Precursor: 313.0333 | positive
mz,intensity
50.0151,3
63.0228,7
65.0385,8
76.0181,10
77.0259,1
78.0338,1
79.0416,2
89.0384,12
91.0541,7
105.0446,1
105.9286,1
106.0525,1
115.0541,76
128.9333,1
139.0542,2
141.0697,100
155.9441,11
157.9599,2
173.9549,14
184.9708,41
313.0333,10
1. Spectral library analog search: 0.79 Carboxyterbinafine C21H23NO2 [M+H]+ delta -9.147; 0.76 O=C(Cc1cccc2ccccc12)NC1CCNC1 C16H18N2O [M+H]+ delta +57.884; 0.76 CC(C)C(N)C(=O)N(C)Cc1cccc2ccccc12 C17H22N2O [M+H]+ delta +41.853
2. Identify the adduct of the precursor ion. [M+H]+
3. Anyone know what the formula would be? C16H13BrN2
4. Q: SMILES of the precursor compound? Brc1ccc(NCc2cccc3ccccc23)nc1
5. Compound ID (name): N-(5-bromo-2-pyridinyl)-N-(1-naphthylmethyl)amine
6. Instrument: Orbitrap ID-X, MSn scans merged into one pseudo-MS2
7. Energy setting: NCE 20/30/40/60 merged
